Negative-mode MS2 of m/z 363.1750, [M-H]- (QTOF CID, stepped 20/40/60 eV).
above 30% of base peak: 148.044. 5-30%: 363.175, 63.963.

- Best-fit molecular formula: C19H28N2O3S
- Groups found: sulfone, urea, benzene ring
- SMILES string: O=C(NCc1ccc(C2CCCCC2)cc1)N1CCCS(=O)(=O)CC1
- Which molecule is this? N-[(4-cyclohexylphenyl)methyl]-1,1-dioxo-1lambda6,4-thiazepane-4-carboxamide
